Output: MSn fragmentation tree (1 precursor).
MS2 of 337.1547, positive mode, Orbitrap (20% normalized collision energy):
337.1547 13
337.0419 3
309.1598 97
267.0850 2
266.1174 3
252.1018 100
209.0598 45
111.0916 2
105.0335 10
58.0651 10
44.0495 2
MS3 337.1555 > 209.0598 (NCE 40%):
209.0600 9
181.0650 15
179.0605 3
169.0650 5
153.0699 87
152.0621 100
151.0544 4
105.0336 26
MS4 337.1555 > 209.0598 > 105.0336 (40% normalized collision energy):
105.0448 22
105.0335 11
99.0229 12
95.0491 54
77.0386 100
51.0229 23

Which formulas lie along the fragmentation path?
C20H21N2O3+ -(C6H12N2O)-> C14H9O2+ -(C7H4O)-> C7H5O+
{"adduct": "[M+H]+", "formula": "C20H20N2O3", "smiles": "CC1(C)C(=O)NCCN1C(=O)c1ccc(C(=O)c2ccccc2)cc1"}
